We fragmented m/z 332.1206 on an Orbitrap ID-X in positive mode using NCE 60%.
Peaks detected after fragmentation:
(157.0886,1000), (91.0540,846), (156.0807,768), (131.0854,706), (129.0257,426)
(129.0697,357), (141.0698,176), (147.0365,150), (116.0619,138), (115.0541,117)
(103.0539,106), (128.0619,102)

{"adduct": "[M+H]+", "neutral_mass": "331.1132", "precursor_ion": "C17H16F2N3O2+", "fragments": "157.0886 C11H11N+; 156.0807 C11H10N+; 131.0854 C10H11+; 129.0257 C5H3F2N2+; 91.0540 C7H7+", "diagnostic_ions": "91.0540 = benzyl/tropylium", "formula": "C17H15F2N3O2", "rdbe": "11", "groups": "amide, benzene ring, pyrrolidine, pyrimidine", "smiles": "O=C(c1cc(C(F)F)ncn1)N1CCC2(C1)OCc1ccccc12"}
